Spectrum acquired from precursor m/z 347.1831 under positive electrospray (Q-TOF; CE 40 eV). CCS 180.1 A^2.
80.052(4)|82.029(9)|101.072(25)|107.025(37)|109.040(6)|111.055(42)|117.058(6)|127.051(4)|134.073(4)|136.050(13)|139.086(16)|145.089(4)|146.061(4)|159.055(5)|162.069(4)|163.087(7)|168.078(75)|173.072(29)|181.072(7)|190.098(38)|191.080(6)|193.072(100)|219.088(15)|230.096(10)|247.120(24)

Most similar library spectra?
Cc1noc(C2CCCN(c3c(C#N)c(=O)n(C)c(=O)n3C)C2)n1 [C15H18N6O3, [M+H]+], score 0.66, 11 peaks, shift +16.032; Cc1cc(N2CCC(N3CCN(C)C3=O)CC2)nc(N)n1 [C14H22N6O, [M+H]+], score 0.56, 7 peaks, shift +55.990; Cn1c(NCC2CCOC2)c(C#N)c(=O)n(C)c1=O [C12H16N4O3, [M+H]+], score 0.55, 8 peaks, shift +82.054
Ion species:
[M+H]+
Neutral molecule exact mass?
346.1753
Which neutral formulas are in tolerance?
C16H22N6O3 (+1.4 ppm), C12H27FN2O8 (+2.0 ppm), C15H27ClN4O3 (-3.9 ppm), C14H19FN10 (-5.8 ppm); 49 CHNOPSFCl formulas within 10 ppm
Which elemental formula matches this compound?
C16H22N6O3
Exercise: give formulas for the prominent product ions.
168.078 C7H10N3O2+, 111.055 C5H7N2O+, 107.025 C5H3N2O+
Predicted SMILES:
CN1CCN(C2CCN(c3c(C#N)c(=O)n(C)c(=O)n3C)CC2)C1=O
